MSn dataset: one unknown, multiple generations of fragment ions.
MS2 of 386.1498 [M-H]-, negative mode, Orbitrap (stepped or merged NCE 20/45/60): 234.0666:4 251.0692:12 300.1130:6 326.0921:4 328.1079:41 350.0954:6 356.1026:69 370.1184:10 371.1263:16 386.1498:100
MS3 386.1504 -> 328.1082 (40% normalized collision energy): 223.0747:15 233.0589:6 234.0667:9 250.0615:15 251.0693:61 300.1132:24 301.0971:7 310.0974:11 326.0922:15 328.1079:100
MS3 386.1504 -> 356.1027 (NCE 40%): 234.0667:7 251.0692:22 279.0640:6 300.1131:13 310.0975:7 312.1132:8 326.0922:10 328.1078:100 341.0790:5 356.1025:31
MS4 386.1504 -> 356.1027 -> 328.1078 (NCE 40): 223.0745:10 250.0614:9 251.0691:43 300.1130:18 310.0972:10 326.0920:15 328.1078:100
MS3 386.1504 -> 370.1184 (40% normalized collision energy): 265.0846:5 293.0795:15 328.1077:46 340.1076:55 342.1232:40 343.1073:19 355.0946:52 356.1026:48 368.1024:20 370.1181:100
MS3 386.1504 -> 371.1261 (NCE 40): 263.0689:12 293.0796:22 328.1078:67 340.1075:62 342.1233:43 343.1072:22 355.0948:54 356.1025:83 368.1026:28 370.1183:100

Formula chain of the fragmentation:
C23H20N3O3- -(C3H6O)-> C20H14N3O2-
C23H20N3O3- -(C2H6)-> C21H14N3O3- -(CO)-> C20H14N3O2-
C23H20N3O3- -(CH4)-> C22H16N3O3-
C23H20N3O3- -(CH3)-> C22H17N3O3-
1. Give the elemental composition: C23H21N3O3
2. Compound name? APS-2-79
3. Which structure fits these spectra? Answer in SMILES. COc1cc2ncnc(Nc3ccc(Oc4ccccc4)cc3C)c2cc1OC
